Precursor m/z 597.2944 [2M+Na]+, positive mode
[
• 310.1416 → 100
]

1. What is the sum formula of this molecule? C17H21NO3
2. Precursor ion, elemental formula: C34H42N2NaO6+
3. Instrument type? Bruker timsTOF Pro 2
4. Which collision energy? 40 eV
5. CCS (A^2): 243.1
